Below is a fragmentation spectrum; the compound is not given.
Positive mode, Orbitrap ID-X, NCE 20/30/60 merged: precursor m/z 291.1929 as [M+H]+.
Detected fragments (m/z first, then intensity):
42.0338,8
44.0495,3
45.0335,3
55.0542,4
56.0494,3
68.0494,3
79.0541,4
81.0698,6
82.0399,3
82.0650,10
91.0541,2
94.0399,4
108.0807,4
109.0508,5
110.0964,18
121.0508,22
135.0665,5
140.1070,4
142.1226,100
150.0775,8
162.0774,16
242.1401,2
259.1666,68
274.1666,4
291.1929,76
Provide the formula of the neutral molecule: C14H22N6O. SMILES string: COCC1(CNc2nccn3c(C)nnc23)CCNCC1.
